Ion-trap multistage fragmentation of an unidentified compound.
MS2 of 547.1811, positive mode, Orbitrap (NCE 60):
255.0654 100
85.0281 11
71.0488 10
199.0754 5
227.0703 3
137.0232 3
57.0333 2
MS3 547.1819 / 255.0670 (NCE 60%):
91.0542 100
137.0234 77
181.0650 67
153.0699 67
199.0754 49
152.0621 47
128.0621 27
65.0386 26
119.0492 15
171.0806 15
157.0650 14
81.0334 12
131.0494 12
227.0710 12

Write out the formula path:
C27H31O12+, minus C12H20O8 gives C15H11O4+
Q: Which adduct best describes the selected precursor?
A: [M+H]+
Q: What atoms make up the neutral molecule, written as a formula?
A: C27H30O12
Q: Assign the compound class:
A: Isoflavonoids / Isoflavonoid O-glycosides
Q: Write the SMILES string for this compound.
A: CC1OC(Oc2ccc(-c3coc4cc(OC5OC(C)C(O)C(O)C5O)ccc4c3=O)cc2)C(O)C(O)C1O
